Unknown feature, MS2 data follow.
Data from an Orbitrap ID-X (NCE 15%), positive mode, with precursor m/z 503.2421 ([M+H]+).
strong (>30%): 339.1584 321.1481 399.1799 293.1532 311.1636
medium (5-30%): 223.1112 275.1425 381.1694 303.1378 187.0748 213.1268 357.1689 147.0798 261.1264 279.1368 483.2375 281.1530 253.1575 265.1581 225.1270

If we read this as [M+H]+, the neutral should be 503.2421 - 1.0073 = 502.2348 Da.
formula_candidates=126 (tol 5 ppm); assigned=C28H35FO7; error=-3.7 ppm; rdbe=11
Here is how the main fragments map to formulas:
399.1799 C23H27O6+, loss of C5H9FO
381.1694 C23H25O5+, loss of C5H11FO2
357.1689 C21H25O5+, loss of C7H11FO2
339.1584 C21H23O4+, loss of C7H13FO3
321.1481 C21H21O3+, loss of C7H15FO4
311.1636 C20H23O3+, loss of C8H13FO4
223.1112 C16H15O+, loss of C12H21FO6
213.1268 C15H17O+, loss of C13H19FO6
187.0748 C12H11O2+, loss of C16H25FO5
Identify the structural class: Lipids and lipid-like molecules > Steroids and steroid derivatives > Pregnane steroids
Record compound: amcinonide [C28H35FO7] CC(=O)OCC(=O)C12OC3(CCCC3)OC1CC1C3CCC4=CC(=O)C=CC4(C)C3(F)C(O)CC12C
